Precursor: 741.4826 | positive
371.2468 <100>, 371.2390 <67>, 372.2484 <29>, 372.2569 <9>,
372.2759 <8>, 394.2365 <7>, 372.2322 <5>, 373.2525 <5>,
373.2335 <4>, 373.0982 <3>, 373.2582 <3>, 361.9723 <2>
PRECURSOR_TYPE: [2M+H]+
Molecular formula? C21H30N4O2
Determine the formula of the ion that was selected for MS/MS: C42H61N8O4+
rdbe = 9
Instrument: Bruker timsTOF Pro 2
Energy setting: 20 eV
CCS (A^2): 273.6
